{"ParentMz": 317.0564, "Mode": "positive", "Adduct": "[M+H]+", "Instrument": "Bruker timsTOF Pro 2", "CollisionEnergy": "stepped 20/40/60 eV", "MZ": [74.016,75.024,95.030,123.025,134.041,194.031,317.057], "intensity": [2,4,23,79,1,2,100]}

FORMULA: C16H10F2N2OS
RDBE: 12
GROUPS: amide, benzene ring, thiazole, aryl fluoride
SMILES: O=C(Nc1scnc1-c1ccc(F)cc1)c1ccccc1F
